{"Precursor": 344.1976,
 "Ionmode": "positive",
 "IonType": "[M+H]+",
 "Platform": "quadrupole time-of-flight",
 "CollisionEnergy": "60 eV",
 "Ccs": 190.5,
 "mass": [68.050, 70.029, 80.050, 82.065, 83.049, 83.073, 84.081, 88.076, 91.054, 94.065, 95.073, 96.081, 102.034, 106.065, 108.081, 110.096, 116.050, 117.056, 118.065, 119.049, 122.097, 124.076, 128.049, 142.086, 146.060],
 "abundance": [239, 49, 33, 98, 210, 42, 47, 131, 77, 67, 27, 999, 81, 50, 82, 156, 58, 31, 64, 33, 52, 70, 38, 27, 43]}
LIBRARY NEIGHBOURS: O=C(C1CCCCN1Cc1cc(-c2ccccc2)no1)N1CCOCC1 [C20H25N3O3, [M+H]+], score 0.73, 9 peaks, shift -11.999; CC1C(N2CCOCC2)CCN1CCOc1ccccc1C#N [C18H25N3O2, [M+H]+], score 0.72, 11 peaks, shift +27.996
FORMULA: C19H25N3O3
PRECURSOR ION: C19H26N3O3+
FRAGMENTS: 110.096 C7H12N+; 108.081 C7H10N+; 102.034 C7H4N+; 96.081 C6H10N+; 88.076 C4H10NO+; 83.049 C5H7O+; 82.065 C5H8N+; 68.050 C4H6N+
SMILES: CC1CN(CCOc2ccc(C#N)cc2)CC1C(=O)N1CCOCC1
